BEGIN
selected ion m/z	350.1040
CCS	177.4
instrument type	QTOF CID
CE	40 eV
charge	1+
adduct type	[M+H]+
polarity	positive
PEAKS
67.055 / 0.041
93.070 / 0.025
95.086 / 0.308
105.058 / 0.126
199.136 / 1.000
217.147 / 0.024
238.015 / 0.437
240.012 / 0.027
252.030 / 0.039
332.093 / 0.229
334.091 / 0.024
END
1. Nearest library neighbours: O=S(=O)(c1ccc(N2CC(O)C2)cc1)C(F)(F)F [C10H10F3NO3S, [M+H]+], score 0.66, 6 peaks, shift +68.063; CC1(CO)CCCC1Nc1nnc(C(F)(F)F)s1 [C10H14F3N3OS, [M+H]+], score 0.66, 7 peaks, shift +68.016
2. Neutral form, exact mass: 349.0959
3. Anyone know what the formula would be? C15H18F3NO3S
4. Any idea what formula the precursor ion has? C15H19F3NO3S+
5. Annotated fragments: 332.093 C15H17F3NO2S+, 252.030 C9H9F3NO2S+, 238.015 C8H7F3NO2S+, 105.058 C7H7N+, 95.086 C7H11+, 67.055 C5H7+
6. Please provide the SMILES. O=S(=O)(c1ccc(N2CC3CCC(O)CC3C2)cc1)C(F)(F)F
